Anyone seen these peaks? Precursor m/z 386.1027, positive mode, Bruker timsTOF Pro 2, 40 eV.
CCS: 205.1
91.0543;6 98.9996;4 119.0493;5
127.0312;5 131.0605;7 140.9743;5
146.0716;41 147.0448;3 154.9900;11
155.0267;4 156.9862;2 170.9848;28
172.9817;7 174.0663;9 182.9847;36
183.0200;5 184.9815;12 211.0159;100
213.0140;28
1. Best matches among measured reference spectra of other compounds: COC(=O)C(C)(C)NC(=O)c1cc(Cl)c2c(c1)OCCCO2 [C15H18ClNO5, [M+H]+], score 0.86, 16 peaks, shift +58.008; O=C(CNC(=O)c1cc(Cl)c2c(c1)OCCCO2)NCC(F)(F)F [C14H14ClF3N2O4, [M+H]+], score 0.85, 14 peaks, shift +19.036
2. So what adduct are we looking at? [M+H]+
3. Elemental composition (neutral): C18H16ClN5O3
4. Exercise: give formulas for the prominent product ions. 211.0159 C10H8ClO3+; 182.9847 C8H4ClO3+; 170.9848 C7H4ClO3+
5. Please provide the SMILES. Cc1c(NC(=O)c2cc(Cl)c3c(c2)OCCCO3)cccc1-n1cnnn1
